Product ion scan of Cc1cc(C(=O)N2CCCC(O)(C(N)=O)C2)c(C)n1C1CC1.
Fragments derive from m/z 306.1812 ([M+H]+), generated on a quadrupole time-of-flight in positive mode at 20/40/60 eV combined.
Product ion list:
(162.0920 100) C10H12NO+
(121.0523 6) C7H7NO+
(120.0448 5) C7H6NO+
(77.0388 3) C6H5+
(134.0971 3) C9H12N+
(91.0544 3) C7H7+
CCS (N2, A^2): 171.3
